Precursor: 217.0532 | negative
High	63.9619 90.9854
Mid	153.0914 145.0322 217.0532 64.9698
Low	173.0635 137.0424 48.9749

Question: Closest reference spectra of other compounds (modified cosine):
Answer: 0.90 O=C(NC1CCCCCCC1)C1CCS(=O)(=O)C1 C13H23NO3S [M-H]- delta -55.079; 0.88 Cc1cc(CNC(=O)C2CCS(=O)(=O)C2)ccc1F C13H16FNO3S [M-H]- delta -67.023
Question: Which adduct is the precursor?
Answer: [M-H]-
Question: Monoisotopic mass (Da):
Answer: 218.0613
Question: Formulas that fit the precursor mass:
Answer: C6H12F2O6 (+1.3 ppm), C12H11ClN2 (-2.7 ppm), C9H14O4S (-3.7 ppm), C7H8F2N4O2 (-4.8 ppm); 6 CHNOPSFCl formulas within 5 ppm
Question: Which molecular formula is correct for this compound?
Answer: C9H14O4S
Question: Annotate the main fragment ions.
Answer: 153.0914 C9H13O2-, 90.9854 C2H3O2S-, 63.9619 O2S-
Question: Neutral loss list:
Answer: O2S (sulfur dioxide) to 153.0914
Question: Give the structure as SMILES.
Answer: CC1(C(=O)O)CC2CCC(C1)S2(=O)=O
Question: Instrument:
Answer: Orbitrap ID-X
Question: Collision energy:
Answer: NCE 45%
